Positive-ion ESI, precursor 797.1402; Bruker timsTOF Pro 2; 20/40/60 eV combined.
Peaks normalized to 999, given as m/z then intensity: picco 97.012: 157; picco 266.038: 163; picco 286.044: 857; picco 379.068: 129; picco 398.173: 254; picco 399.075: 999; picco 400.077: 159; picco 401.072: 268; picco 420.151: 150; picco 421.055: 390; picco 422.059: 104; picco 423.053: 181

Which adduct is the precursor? [2M+H]+
Top-ranked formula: C18H17ClF2N2O2S
Any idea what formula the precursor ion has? C36H35Cl2F4N4O4S2+
Fragment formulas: 286.044 C13H11ClF2NO2+
Number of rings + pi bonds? 10
Functional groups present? amide; benzene ring; thiophene; aryl chloride
Output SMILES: CC(F)(F)C1(C(=O)Nc2ccc(Cl)c(C(=O)NCc3cccs3)c2)CC1
